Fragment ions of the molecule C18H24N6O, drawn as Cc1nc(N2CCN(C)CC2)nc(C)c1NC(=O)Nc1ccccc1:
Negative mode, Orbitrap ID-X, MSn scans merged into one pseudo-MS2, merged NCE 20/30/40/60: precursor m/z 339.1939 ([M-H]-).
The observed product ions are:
large: 246.136 [C12H16N5O-] 220.157 [C11H18N5-] 92.050 [C6H6N-]
medium: 176.094 [C8H10N5-] 175.063 [C8H7N4O-] 162.091 [C8H10N4-] 149.083 [C7H9N4-] 136.075 [C6H8N4-]
